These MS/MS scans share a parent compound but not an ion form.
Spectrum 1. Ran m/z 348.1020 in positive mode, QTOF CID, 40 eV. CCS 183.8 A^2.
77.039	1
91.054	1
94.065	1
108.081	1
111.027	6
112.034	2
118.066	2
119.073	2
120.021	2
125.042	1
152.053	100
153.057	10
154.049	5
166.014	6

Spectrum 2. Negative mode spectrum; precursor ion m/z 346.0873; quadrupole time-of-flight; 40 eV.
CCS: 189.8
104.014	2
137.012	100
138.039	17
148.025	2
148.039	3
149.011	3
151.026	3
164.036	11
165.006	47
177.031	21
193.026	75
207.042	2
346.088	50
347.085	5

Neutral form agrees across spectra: 347.0947 from 348.1020 as [M+H]+; 347.0946 from 346.0873 as [M-H]-.
1. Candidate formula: C16H17N3O4S
2. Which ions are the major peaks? from the [M-H]- precursor, 193.026 C8H5N2O4-, 177.031 C8H5N2O3-, 165.006 C7H3NO4-, 138.039 C7H8NS-, 137.012 C6H3NO3-
3. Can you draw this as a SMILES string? CN(Cc1nc2c(s1)CCCC2)C(=O)c1ccc(O)c([N+](=O)[O-])c1
